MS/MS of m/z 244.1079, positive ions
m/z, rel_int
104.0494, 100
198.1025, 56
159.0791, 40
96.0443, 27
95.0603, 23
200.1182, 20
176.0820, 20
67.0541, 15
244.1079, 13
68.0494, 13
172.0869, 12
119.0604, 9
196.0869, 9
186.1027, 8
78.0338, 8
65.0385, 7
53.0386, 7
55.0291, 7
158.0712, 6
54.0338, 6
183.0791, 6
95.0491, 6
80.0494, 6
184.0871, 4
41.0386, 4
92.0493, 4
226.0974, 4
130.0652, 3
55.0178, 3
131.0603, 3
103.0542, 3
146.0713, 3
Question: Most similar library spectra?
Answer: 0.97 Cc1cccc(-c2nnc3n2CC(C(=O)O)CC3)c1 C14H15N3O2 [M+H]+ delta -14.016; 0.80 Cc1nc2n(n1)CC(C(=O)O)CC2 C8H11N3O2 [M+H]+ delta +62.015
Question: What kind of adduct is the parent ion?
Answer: [M+H]+
Question: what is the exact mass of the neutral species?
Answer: 243.1008
Question: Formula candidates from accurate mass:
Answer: C13H13N3O2 (-0.6 ppm), C8H16F3N3S (-4.4 ppm), C8H13F4N3O (+4.7 ppm); 7 CHNOPSFCl formulas within 5 ppm
Question: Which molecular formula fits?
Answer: C13H13N3O2
Question: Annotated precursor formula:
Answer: C13H14N3O2+
Question: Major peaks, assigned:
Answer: 200.1182 C12H14N3+; 198.1025 C12H12N3+; 172.0869 C10H10N3+; 159.0791 C9H9N3+; 67.0541 C5H7+
Question: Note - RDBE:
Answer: 9
Question: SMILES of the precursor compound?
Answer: O=C(O)C1CCc2nnc(-c3ccccc3)n2C1
Question: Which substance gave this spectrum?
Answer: 3-phenyl-5H,6H,7H,8H-[1,2,4]triazolo[4,3-a]pyridine-6-carboxylic acid
Question: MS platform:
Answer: Orbitrap ID-X
Question: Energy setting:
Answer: NCE 60
